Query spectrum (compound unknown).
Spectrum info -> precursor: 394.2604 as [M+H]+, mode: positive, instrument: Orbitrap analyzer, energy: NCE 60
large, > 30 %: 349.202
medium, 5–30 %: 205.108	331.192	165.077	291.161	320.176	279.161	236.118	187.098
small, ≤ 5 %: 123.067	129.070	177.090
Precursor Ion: C23H32N5O+
Fragments: 349.202 C21H25N4O+; 331.192 C21H23N4+; 291.161 C18H19N4+; 205.108 C10H13N4O+; 165.077 C7H9N4O+
Formula: C23H31N5O
Rdbe: 11
Smiles: CN(C)CC1CC(O)CN1c1cc(N2CCC(=Cc3ccccc3)CC2)ncn1
